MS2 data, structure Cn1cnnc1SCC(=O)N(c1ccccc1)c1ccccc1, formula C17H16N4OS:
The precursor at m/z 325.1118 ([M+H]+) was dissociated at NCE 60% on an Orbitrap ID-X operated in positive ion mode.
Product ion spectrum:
m/z=182.0964 rel_int=30 assignment=C13H12N+
m/z=180.0808 rel_int=62 assignment=C13H10N+
m/z=167.0729 rel_int=39 assignment=C12H9N+
m/z=156.0224 rel_int=48 assignment=C5H6N3OS+
m/z=128.0275 rel_int=100 assignment=C4H6N3S+
m/z=104.0493 rel_int=17 assignment=C7H6N+
m/z=84.0554 rel_int=17 assignment=C3H6N3+
m/z=55.0289 rel_int=59
